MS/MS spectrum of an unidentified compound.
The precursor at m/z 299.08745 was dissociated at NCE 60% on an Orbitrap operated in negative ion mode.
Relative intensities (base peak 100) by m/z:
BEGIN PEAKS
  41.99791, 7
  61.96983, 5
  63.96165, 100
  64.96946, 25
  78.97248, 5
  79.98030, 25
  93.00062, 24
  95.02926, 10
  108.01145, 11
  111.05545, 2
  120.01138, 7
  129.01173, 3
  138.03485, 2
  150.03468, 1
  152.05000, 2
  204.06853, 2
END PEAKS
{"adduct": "[M-H]-", "precursor_ion": "C13H16FN2O3S-", "formula": "C13H17FN2O3S", "groups": "amide, sulfonamide, benzene ring, pyrrolidine, aryl fluoride", "name": "N-[1-(4-FLUOROBENZOYL)PYRROLIDIN-3-YL]ETHANE-1-SULFONAMIDE", "smiles": "CCS(=O)(=O)NC1CCN(C(=O)c2ccc(F)cc2)C1"}
